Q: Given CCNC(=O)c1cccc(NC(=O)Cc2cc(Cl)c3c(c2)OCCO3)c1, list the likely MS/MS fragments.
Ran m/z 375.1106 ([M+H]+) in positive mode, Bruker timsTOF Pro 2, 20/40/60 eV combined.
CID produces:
375.111:740 <C19H20ClN2O4+>,330.053:842 <C17H13ClNO4+>,239.094:108,183.021:999 <C9H8ClO2+>,165.103:440 <C9H13N2O+>,157.006:203 <C7H6ClO2+>,
155.026:113 <C8H8ClO+>,120.046:106 <C7H6NO+>,94.066:191 <C6H8N+>,91.055:79 <C7H7+>
